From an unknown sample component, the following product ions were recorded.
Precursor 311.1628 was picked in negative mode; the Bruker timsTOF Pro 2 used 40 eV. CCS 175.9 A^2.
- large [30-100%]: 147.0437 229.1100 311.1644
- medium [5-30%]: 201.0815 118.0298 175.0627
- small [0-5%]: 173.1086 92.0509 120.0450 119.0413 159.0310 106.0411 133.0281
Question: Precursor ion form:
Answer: [M-H]-
Question: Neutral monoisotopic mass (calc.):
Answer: 312.1699
Question: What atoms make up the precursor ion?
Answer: C16H19N6O-
Question: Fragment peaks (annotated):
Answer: 229.1100 C12H13N4O-, 175.0627 C8H7N4O-, 92.0509 C6H6N-
Question: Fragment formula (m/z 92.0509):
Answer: C6H6N-
Question: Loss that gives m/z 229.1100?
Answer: C4H6N2
Question: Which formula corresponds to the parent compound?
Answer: C16H20N6O
Question: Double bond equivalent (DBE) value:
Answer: 10
Question: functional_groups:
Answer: tertiary amine; piperidine; pyrazole; pyrimidine
Question: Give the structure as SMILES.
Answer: C(c1cc(=O)n2nccc2[nH]1)N1CCCCC1c1ccnn1C
